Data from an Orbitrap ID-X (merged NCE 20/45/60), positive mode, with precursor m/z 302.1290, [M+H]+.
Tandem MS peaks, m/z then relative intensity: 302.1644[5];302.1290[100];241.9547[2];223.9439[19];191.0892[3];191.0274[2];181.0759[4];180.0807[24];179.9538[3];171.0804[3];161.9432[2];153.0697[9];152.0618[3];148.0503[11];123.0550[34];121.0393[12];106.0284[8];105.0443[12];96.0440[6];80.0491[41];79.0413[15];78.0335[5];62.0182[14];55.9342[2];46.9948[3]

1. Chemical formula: C19H15N3O
2. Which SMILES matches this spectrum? O=C(NN=Cc1ccc2c3c(cccc13)CC2)c1cccnc1
